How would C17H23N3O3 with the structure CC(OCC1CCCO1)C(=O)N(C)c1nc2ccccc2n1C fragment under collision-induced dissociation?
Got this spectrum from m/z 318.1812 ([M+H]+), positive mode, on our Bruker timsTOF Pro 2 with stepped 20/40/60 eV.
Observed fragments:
85.0653	29 (C5H9O+)
129.0915	9 (C7H13O2+)
131.0609	6 (C8H7N2+)
132.0682	8 (C8H8N2+)
146.0735	11 (C8H8N3+)
147.0832	21
160.0889	7 (C9H10N3+)
162.1029	76 (C9H12N3+)
172.0874	8 (C10H10N3+)
188.1186	62 (C11H14N3+)
216.1136	63 (C12H14N3O+)
318.1818	100 (C17H24N3O3+)
Collision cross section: 170.8
